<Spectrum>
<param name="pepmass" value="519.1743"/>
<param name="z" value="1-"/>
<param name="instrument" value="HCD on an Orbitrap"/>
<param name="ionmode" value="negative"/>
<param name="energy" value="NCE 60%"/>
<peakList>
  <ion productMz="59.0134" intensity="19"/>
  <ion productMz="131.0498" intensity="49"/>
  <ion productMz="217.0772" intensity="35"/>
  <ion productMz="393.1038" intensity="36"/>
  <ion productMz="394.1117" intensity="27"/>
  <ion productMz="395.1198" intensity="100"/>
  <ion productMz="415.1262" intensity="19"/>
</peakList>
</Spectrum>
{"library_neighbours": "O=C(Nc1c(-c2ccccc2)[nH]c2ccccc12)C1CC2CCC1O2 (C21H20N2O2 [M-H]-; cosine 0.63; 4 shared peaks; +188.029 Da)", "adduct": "[M-H]-", "formula": "C26H27F3N2O6", "precursor_ion": "C26H26F3N2O6-", "fragments": "131.0498 C9H7O-, 59.0134 C2H3O2-", "smiles": "c1(C2(C(=O)Nc3cc4cc(C(C)(C)CO)n(CC(O)CO)c4cc3F)CC2)ccc2c(c1)OC(F)(F)O2", "name": "Tezacaftor"}
